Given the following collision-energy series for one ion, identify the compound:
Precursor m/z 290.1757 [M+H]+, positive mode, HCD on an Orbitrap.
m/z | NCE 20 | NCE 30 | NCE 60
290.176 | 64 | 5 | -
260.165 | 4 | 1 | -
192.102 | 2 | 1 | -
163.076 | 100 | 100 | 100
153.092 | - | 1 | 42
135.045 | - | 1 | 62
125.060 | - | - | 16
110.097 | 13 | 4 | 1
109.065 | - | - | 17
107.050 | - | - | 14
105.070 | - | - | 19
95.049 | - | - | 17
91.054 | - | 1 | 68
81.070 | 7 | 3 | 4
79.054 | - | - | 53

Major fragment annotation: 163.076 C10H11O2+; 135.045 C8H7O2+; 125.060 C7H9O2+; 110.097 C7H12N+; 109.065 C7H9O+; 107.050 C7H7O+; 105.070 C8H9+; 95.049 C6H7O+
Assigned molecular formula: C17H23NO3
Annotated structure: CCOc1cc(C(=O)N2CCC3(CCO3)CC2)ccc1C
